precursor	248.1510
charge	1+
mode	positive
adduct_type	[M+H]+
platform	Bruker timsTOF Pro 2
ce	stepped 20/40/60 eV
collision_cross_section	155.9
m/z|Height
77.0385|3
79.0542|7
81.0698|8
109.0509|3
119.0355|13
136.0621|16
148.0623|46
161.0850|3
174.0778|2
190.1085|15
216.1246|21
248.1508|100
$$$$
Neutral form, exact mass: 247.1433. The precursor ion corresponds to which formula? C12H18N5O+. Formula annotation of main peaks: 216.1246 C11H14N5+; 190.1085 C9H12N5+; 148.0623 C6H6N5+; 136.0621 C5H6N5+; 119.0355 C5H3N4+; 81.0698 C6H9+; 79.0542 C6H7+; 77.0385 C6H5+. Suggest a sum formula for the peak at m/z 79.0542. C6H7+. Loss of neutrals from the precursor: CH4O (methanol) to 216.1246. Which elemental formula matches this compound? C12H17N5O. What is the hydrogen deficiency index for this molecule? 7. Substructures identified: methoxy, aniline nitrogen, pyrazole, pyrimidine. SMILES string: COC1CC(CCNc2ncnc3[nH]ncc23)C1.
